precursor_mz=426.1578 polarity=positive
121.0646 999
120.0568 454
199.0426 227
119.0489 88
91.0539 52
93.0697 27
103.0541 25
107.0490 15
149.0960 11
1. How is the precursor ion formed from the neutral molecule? [M+NH4]+
2. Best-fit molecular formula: C20H24O7S
3. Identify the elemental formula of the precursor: C20H28NO7S+
4. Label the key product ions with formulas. 199.0426 C9H11O3S+, 121.0646 C8H9O+, 120.0568 C8H8O+, 119.0489 C8H7O+, 91.0539 C7H7+
5. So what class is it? Phenylpropanoids and polyketides > Phenylpropanoic acids
6. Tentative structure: CCOC(Cc1ccc(OCCc2ccc(OS(C)(=O)=O)cc2)cc1)C(=O)O
7. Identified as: Tesaglitazar
8. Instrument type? Orbitrap ID-X
9. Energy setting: NCE 60%
